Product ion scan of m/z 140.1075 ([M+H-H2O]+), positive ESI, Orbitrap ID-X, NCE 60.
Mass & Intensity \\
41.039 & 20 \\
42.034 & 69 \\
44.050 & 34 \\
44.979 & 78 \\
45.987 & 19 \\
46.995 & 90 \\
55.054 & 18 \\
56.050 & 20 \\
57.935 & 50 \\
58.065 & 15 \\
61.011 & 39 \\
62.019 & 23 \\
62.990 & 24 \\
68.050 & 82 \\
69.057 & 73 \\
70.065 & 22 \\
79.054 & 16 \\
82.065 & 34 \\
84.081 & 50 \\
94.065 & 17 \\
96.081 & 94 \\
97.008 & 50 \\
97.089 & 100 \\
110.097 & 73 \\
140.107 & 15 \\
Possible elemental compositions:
C8H15NO2 (+3.2 ppm)
Proposed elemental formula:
C8H15NO2
Q: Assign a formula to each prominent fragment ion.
110.097 C7H12N+, 97.089 C6H11N+, 96.081 C6H10N+, 84.081 C5H10N+, 82.065 C5H8N+, 69.057 C4H7N+, 68.050 C4H6N+, 42.034 C2H4N+
Determine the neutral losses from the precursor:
CH2O (formaldehyde) to 110.097
Which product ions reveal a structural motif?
70.065 = pyrrolinium (proline/pyrrolidine immonium)
Elucidated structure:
C1CCC(CCC(=O)O)N1C
